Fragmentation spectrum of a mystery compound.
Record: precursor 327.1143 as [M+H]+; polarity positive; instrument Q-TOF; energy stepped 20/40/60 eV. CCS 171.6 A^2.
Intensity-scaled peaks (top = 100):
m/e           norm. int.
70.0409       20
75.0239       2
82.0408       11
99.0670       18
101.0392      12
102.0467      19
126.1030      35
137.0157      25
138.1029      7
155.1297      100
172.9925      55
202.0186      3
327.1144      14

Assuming [M+H]+, subtracting the adduct gives 327.1143 - 1.0073 = 326.1070 Da for the neutral.
Mass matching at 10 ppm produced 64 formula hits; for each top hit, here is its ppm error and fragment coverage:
C11H15FN8OS -1.0 ppm, 93%
C15H20Cl2N4 +1.6 ppm, 93%
C13H16ClFN6O +3.7 ppm, 93%
Rather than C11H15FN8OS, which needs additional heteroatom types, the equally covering C15H20Cl2N4 is selected (+1.6 ppm, RDBE 7).
Observed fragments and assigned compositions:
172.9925 C8H7Cl2+, loss of C7H14N4
155.1297 C7H15N4+, loss of C8H6Cl2
137.0157 C8H6Cl+, loss of C7H15ClN4
126.1030 C6H12N3+, loss of C9H9Cl2N
102.0467 C8H6+, loss of C7H15Cl2N4
101.0392 C8H5+, loss of C7H16Cl2N4
99.0670 C3H7N4+, loss of C12H14Cl2
82.0408 C3H4N3+, loss of C12H17Cl2N
70.0409 C2H4N3+, loss of C13H17Cl2N
Substructure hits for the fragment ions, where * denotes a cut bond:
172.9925 *C(C)c1ccc(Cl)cc1Cl
155.1297 *NCc1ncnn1CC(C)C
126.1030 *c1ncnn1CC(C)C
99.0670 *NCc1ncnn1*
So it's CC(C)Cn1ncnc1CNC(C)c1ccc(Cl)cc1Cl, which fits C15H20Cl2N4.
